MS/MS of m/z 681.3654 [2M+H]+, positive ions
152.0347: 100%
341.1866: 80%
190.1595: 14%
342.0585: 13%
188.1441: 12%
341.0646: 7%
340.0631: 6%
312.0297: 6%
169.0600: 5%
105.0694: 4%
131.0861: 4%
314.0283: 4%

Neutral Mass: 340.1787
Formula: C20H24N2O3
Fragments: 341.1866 C20H25N2O3+, 190.1595 C13H20N+, 188.1441 C13H18N+, 169.0600 C7H9N2O3+, 152.0347 C7H6NO3+
Smiles: C1(c2cccc(C)c2)CCCCCN1C(=O)c1c[nH]c(=O)cc1OC
Instrument: Bruker timsTOF Pro 2
Collision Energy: 60 eV
Ccs: 262.7
